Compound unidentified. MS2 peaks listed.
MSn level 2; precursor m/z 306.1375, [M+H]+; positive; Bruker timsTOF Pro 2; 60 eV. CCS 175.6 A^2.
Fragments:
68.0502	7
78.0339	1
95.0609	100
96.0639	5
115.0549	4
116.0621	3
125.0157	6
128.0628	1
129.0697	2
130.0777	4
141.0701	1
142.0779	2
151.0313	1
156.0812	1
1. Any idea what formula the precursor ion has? C16H21ClN3O+
2. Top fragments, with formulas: 130.0777 C10H10+, 125.0157 C7H6Cl+, 115.0549 C9H7+, 95.0609 C5H7N2+, 68.0502 C4H6N+
3. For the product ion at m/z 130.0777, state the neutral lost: C6H11ClN3O
4. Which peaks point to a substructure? 125.0157 = chlorobenzyl
5. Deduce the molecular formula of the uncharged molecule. C16H20ClN3O
6. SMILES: Cc1c[nH]nc1CN1CC(CO)C(c2ccc(Cl)cc2)C1
